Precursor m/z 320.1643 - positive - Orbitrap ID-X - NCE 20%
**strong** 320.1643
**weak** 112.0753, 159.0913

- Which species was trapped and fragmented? [M+H]+
- Formula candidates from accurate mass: C11H19F2N7O2 (+0.6 ppm), C21H21NO2 (-0.6 ppm), C8H20F3N7O3 (-3.0 ppm), C10H23F2N3O6 (+4.8 ppm); 16 CHNOPSFCl formulas within 5 ppm
- Formula: C21H21NO2
- Tentative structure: Cc1cc(C)c(-c2c(O)c3cccc4c3n(c2=O)CCC4)c(C)c1
- Any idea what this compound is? 7-hydroxy-6-mesityl-2,3-dihydro-1H,5H-pyrido[3,2,1-ij]quinolin-5-one
